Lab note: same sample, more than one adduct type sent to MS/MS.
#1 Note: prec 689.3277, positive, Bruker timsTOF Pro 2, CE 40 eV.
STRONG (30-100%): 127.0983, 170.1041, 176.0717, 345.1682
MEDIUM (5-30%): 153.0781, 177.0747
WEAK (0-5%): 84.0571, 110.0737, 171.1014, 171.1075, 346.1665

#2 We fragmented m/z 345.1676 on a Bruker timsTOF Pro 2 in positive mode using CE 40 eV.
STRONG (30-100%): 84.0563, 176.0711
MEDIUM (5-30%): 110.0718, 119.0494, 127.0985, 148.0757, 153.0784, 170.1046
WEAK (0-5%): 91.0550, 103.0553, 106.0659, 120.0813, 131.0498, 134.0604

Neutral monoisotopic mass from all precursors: 344.1602 from 689.3277 as [2M+H]+, 344.1603 from 345.1676 as [M+H]+.
Question: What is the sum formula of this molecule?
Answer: C16H20N6O3
Question: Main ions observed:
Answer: from the [M+H]+ precursor, 176.0711 C10H10NO2+, 153.0784 C6H9N4O+, 148.0757 C9H10NO+, 110.0718 C5H8N3+, 84.0563 C3H6N3+
Question: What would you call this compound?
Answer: 3-[1-(4-methyl-4H-1,2,4-triazol-3-yl)ethyl]-1-[1-(3-oxo-3,4-dihydro-2H-1,4-benzoxazin-6-yl)ethyl]urea
Question: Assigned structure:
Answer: CC(NC(=O)NC(C)c1nncn1C)c1ccc2c(c1)NC(=O)CO2
